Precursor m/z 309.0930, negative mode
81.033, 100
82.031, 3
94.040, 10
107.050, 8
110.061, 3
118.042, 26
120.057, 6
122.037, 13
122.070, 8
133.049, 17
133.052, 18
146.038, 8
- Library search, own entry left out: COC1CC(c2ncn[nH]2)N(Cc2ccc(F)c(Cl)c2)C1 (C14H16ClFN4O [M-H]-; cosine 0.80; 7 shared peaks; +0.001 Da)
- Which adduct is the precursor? [M-H]-
- Which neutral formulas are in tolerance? C14H16ClFN4O (+2.0 ppm), C11H22N2O4S2 (-5.9 ppm), C13H17F3O5 (-8.2 ppm), C17H12F2N4 (-8.8 ppm); 54 CHNOPSFCl formulas within 10 ppm
- State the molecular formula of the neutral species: C14H16ClFN4O
- The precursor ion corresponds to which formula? C14H15ClFN4O-
- Formula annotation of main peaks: 133.052 C6H5N4-; 118.042 C6H4N3-; 81.033 C5H5O-
- Translate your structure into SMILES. COC1CC(c2ncn[nH]2)N(Cc2cc(F)ccc2Cl)C1
- Instrument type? Bruker timsTOF Pro 2
- Energy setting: 40 eV
- CCS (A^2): 182.7
